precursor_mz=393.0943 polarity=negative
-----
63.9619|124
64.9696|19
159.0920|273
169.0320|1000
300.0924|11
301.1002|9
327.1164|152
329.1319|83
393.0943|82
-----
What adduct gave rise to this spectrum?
[M-H]-
What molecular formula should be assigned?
C18H22N2O4S2
Which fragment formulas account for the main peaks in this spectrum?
329.1319 C18H21N2O2S-; 327.1164 C18H19N2O2S-; 169.0320 C8H9O2S-; 159.0920 C10H11N2-; 63.9619 O2S-
Predicted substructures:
aniline nitrogen; sulfonamide; benzene ring
Resolved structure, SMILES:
Cc1ccc(C)c(S(=O)(=O)Nc2ccc(N3CCCCS3(=O)=O)cc2)c1
Instrument:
Orbitrap ID-X
Energy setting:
30% (normalized)
